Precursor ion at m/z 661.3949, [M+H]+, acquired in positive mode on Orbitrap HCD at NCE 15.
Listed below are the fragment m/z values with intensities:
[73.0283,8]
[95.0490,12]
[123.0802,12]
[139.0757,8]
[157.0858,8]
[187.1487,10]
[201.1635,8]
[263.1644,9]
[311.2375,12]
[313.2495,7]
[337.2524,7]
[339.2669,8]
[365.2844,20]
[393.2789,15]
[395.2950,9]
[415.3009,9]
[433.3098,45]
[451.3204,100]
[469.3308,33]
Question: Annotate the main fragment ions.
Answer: 469.3308 C30H45O4+, 451.3204 C30H43O3+, 433.3098 C30H41O2+
Question: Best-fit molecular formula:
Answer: C37H56O10
Question: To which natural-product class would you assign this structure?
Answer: Terpenoids / Triterpenoids
Question: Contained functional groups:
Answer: ester, alcohol, glycoside, epoxide, steroid-type tetracycle
Question: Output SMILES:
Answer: CC(=O)OC1CC23CC24CCC(OC2OCC(O)C(O)C2O)C(C)(C)C4CCC3C2(C)CC3OC4(CC(C)C3C12C)OCC1(C)OC14
Question: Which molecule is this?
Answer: 26-Deoxyactein
Question: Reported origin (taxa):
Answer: Actaea racemosa, Actaea cimicifuga and 4 more
